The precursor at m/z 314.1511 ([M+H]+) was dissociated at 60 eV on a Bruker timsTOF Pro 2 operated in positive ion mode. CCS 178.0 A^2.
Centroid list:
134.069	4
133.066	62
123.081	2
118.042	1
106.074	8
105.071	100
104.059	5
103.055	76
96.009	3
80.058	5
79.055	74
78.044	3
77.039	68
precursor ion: C17H20N3O3+
diagnostic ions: 77.039 = phenyl
formula: C17H19N3O3
rdbe: 10
groups: amide, benzene ring, piperazine
smiles: CCc1ccc(C(=O)N2CCN(C(=O)c3ccon3)CC2)cc1
